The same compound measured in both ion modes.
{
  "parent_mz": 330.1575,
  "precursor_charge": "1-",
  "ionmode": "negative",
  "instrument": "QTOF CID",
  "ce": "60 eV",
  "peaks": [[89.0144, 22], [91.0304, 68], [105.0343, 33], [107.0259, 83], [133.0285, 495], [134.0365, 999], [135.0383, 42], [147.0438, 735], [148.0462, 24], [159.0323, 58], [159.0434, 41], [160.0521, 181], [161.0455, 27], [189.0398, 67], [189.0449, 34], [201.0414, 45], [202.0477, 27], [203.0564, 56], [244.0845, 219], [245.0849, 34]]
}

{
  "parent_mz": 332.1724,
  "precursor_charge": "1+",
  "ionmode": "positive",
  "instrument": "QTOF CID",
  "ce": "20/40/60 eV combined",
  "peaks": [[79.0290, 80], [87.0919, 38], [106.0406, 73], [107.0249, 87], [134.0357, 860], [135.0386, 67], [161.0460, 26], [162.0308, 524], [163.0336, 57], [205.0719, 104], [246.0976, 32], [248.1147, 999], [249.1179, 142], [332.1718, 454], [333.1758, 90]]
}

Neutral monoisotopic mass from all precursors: 331.1648 from 330.1575 as [M-H]-, 331.1651 from 332.1724 as [M+H]+.
formula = C16H21N5O3
fragments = from the [M+H]+ precursor, 248.1147 C11H14N5O2+, 205.0719 C9H9N4O2+, 162.0308 C7H4N3O2+, 134.0357 C6H4N3O+, 106.0406 C5H4N3+
smiles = c12nc(C(=O)N3CCN(C(=O)C(C)(C)C)CC3)ccc1[nH]c(=O)[nH]2
